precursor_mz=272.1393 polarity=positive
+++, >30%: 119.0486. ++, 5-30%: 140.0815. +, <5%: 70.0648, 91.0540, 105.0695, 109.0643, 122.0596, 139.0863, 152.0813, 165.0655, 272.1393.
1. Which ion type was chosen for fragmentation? [M+H]+
2. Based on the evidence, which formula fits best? C15H17N3O2
3. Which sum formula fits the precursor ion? C15H18N3O2+
4. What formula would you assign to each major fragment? 140.0815 C6H10N3O+; 119.0486 C8H7O+
5. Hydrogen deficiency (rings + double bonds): 9
6. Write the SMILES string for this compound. Cc1ccc(C(=O)N2CCC(c3cc(O)[nH]n3)C2)cc1
7. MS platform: Orbitrap ID-X
8. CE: NCE 30%
